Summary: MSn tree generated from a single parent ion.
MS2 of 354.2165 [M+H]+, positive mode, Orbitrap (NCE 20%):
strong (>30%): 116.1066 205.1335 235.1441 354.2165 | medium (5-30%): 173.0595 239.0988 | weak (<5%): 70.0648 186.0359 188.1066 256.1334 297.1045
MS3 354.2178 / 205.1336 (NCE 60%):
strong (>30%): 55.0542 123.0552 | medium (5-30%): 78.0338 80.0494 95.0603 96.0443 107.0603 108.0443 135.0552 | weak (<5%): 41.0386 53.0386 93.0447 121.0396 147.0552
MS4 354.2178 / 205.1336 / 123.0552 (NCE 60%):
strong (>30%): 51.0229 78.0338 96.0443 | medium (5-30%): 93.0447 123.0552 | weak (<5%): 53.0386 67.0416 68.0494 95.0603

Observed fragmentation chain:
C21H28N3O2+, minus C9H11NO gives C12H17N2O+, minus C6H10 gives C6H7N2O+
FORMULA	C21H27N3O2
SMILES	c1cnc(NCC(CC)(CC)CO)c(C(=O)N2CCc3ccccc32)c1
